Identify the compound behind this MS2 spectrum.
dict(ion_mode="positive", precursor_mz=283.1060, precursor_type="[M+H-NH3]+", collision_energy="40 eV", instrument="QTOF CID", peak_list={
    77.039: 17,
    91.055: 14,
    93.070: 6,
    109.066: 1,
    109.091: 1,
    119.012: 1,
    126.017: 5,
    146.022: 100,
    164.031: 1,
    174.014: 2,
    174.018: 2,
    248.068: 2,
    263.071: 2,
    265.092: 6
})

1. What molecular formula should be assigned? C14H16F3N3O
2. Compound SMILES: C1CC2(C1)C(N)CC2NC(=O)c1cc(C(F)(F)F)ccn1
